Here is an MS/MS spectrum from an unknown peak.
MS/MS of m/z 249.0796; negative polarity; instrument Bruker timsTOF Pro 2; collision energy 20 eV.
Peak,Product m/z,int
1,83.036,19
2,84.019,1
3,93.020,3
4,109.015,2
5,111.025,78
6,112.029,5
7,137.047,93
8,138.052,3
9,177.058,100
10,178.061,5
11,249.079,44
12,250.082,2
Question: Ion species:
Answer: [M-H]-
Question: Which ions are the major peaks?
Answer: 137.047 C5H5N4O-; 111.025 C6H4FO-; 93.020 C3HN4-; 83.036 C2H3N4-
Question: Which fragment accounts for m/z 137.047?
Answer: C5H5N4O-
Question: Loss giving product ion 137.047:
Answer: C6H5FO
Question: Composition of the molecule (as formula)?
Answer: C11H11FN4O2
Question: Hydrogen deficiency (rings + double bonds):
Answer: 8
Question: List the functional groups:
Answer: amide; benzene ring; aryl fluoride
Question: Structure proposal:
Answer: CC(Oc1cccc(F)c1)C(=O)Nc1nnc[nH]1
Question: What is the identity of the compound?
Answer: 2-(3-fluorophenoxy)-N-(4H-1,2,4-triazol-3-yl)propanamide
